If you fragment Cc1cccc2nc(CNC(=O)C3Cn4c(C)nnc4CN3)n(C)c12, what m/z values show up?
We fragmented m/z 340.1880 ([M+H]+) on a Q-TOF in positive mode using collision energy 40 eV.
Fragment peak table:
84.056   4% C3H6N3+
96.056   6% C4H6N3+
111.067   3% C4H7N4+
135.067   3% C6H7N4+
137.082   6% C6H9N4+
139.098   3% C6H11N4+
147.093   8% C9H11N2+
159.092   100% C10H11N2+
161.107   10% C10H13N2+
173.108   3%
174.103   11% C10H12N3+
176.118   3% C10H14N3+
194.105   5% C8H12N5O+
200.119   9% C12H14N3+
202.097   10% C11H12N3O+
216.113   2% C12H14N3O+
